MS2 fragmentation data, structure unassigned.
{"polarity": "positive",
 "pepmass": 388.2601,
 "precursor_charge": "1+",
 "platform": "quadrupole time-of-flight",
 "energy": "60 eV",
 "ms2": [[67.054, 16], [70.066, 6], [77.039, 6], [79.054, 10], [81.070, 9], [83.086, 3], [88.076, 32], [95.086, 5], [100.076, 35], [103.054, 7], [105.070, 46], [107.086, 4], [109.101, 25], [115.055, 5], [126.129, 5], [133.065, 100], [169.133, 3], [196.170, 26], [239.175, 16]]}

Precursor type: [M+H]+
What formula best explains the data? C22H33N3O3
What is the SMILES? C1CCC(CNC(=O)NC2CCc3c(O)cccc32)(CN2CCOCC2)CC1
